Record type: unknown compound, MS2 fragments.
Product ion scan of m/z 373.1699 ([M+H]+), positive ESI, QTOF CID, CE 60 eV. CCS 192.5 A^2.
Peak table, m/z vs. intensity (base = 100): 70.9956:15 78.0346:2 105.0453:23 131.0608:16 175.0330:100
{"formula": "C19H24N4O2S", "groups": "amide, alcohol, tertiary amine, pyridine, piperidine, pyrrolidine, thiazole", "smiles": "O=C(N1CCCC1)C1(O)CCCN(Cc2cnc(-c3ccccn3)s2)C1"}
